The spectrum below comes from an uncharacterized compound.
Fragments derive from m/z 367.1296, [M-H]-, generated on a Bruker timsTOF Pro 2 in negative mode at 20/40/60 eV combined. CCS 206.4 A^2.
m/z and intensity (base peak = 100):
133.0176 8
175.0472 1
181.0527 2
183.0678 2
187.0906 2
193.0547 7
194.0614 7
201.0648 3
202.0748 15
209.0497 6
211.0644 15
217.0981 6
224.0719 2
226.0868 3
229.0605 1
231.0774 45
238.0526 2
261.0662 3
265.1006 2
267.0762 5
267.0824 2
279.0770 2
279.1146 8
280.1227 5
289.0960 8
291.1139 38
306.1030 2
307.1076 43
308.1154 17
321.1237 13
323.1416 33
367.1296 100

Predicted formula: C20H20N2O5. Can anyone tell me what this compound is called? 3-{[2-methoxy-5-(pyrrolidine-1-carbonyl)phenyl]carbamoyl}benzoic acid. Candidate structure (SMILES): COc1ccc(C(=O)N2CCCC2)cc1NC(=O)c1cccc(C(=O)O)c1.
